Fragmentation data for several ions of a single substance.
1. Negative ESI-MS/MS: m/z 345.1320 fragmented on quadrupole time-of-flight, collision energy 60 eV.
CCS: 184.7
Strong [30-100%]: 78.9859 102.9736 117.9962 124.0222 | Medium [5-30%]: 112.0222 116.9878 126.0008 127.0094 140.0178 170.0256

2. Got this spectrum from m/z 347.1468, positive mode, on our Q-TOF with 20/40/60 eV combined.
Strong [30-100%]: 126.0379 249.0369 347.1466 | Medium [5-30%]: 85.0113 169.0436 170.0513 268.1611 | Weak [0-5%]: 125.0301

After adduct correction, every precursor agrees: 346.1393 from 345.1320 as [M-H]-, 346.1395 from 347.1468 as [M+H]+.
FORMULA: C15H26N2O3S2
FRAGMENTS: from the [M+H]+ precursor, 268.1611 C14H24N2OS+; 249.0369 C8H13N2O3S2+; 170.0513 C7H10N2OS+; 169.0436 C7H9N2OS+; 126.0379 C6H8NS+
SMILES: CCC(CC)(CC)NC(=O)Cc1sc(CS(C)(=O)=O)nc1C
